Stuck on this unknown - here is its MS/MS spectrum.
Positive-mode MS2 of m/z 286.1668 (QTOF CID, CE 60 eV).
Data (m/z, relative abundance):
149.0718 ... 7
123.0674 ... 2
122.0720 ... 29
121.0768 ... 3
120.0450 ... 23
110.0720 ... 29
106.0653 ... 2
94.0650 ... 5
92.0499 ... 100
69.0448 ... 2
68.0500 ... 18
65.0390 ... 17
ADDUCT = [M+H]+
FORMULA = C15H19N5O
RDBE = 9
GROUPS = amide; pyridine
SMILES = Cc1cncc(C(=O)NCc2nnc(C3CCC3)n2C)c1
